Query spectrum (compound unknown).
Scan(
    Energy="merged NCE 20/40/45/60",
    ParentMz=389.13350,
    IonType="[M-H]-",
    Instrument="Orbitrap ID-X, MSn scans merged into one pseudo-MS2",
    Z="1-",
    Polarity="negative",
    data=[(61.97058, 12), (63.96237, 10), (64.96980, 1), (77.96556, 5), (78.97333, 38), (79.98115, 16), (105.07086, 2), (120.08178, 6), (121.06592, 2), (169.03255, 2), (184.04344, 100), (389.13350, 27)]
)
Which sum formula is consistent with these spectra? C20H23FN2O3S
Report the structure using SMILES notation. Cc1ccc(S(=O)(=O)NCC2CC(=O)N(Cc3ccc(F)cc3)C2)c(C)c1
